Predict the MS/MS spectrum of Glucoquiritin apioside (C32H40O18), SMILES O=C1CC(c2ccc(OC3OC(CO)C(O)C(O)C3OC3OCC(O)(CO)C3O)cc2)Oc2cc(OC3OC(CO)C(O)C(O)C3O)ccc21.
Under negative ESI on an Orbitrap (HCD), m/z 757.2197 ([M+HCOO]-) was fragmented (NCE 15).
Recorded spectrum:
Medium (5 to 30%): 329.2314	711.2112 [C32H39O18-] | Strong (over 30%): 549.1592 [C26H29O13-]
